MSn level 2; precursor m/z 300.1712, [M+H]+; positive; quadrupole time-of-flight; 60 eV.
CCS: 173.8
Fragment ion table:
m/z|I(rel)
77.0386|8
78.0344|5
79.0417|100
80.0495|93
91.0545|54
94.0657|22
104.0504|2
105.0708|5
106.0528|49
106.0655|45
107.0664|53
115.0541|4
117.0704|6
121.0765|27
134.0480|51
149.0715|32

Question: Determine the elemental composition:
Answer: C17H21N3O2
Question: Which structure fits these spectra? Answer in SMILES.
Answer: CC(NC(=O)NC(CO)Cc1ccccc1)c1ccncc1
